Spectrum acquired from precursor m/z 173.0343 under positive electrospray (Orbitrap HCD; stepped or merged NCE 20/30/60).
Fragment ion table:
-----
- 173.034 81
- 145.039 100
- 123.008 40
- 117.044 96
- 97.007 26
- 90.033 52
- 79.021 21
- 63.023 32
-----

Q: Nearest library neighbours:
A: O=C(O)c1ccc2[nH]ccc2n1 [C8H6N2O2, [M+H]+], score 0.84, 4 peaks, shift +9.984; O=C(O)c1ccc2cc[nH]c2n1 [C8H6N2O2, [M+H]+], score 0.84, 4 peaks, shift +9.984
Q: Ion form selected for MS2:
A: [M+H-H2O]+
Q: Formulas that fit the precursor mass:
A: C7H8F2N2S (-0.2 ppm), C9H6N2O3 (-1.3 ppm), C6H10ClF3O (+1.9 ppm), C5H10F3O2P (+2.8 ppm)
Q: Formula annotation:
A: C9H6N2O3
Q: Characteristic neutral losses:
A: CO (carbon monoxide) to 145.039
Q: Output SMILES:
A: O=C(O)c1c[nH]c2ccncc2c1=O
Q: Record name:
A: 4-HYDROXY-1,6-NAPHTHYRIDINE-3-CARBOXYLIC ACID
